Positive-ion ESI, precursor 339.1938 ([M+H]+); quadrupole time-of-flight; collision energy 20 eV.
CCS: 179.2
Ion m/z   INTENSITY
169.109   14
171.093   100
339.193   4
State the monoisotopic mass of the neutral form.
338.1855
What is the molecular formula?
C18H22N6O
Seeing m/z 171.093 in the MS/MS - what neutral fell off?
C7H12N4O
Inferred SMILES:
Cc1cccc(-c2[nH]ncc2CN2CCC(O)(Cn3ccnn3)C2)c1
